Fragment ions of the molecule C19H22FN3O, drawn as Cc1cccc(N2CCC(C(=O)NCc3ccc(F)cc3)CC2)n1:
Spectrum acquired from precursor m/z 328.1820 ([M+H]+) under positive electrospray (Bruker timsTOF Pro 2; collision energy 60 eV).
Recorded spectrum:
**30-100%** 109.045 [C7H6F+]	121.076 [C7H9N2+]	92.050
**5-30%** 147.093	83.030	173.108	133.076 [C8H9N2+]	159.093
**0-5%** 146.084 [C9H10N2+]	175.124 [C11H15N2+]	108.069 [C6H8N2+]
Ion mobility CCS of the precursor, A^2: 172.7
